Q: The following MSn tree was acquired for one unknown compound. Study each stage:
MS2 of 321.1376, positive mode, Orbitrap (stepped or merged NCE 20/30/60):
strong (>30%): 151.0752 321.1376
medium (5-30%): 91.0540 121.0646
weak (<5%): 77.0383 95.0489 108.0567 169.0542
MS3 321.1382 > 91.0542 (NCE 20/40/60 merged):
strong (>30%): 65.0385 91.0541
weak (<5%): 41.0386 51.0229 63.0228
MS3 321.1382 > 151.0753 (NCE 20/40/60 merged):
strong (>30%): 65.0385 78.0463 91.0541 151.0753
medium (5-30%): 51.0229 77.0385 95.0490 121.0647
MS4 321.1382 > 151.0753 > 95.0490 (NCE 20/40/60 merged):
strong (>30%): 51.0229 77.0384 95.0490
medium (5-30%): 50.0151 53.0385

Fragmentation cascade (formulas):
C15H21N4O2S+ -(C8H14N4O2S)-> C7H7+
C15H21N4O2S+ -(C6H10N4S)-> C9H11O2+ -(C3H4O)-> C6H7O+
1. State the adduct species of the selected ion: [M+H]+
2. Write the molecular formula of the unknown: C15H20N4O2S
3. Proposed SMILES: c1c(CN2CCN(c3cnsn3)CC2)cc(OC)cc1OC
